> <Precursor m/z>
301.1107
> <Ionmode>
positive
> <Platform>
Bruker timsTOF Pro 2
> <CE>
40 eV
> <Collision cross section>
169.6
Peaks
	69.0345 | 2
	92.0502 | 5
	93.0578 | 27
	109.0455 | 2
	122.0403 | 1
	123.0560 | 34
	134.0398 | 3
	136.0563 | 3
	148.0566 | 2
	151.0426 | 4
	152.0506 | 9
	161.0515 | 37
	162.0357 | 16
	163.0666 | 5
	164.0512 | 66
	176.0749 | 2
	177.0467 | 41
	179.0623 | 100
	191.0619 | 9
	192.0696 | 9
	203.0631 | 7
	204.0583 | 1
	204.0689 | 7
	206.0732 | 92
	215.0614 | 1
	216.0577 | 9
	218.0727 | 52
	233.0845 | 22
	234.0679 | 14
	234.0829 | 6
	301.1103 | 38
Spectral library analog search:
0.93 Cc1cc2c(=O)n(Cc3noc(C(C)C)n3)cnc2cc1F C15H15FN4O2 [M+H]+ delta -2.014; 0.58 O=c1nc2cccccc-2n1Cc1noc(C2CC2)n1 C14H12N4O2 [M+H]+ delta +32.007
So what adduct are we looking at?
[M+H]+
Neutral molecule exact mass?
300.1023
State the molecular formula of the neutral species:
C15H13FN4O2
Annotate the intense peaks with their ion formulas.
233.0845 C11H10FN4O+, 192.0696 C10H9FN2O+, 191.0619 C10H8FN2O+, 179.0623 C9H8FN2O+, 177.0467 C9H6FN2O+, 163.0666 C9H8FN2+, 162.0357 C9H5FNO+, 161.0515 C9H6FN2+
Record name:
3-[(5-cyclopropyl-1,2,4-oxadiazol-3-yl)methyl]-7-fluoro-6-methyl-3,4-dihydroquinazolin-4-one
SMILES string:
Cc1cc2c(=O)n(Cc3noc(C4CC4)n3)cnc2cc1F
